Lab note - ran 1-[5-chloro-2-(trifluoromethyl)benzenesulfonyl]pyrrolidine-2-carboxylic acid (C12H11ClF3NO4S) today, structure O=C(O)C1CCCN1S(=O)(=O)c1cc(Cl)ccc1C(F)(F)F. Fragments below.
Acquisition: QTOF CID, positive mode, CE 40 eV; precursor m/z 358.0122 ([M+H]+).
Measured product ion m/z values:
pic 312.007 / 143; pic 242.949 / 315; pic 189.012 / 24; pic 178.988 / 999; pic 175.984 / 130
CCS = 175.5
